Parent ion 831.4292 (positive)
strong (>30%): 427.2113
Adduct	[2M+Na]+
Formula	C24H28N4O2
Precursor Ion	C48H56N8NaO4+
Fragments	427.2113 C24H28N4NaO2+
Instrument	Bruker timsTOF Pro 2
Collision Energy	40 eV
Ccs	289.9
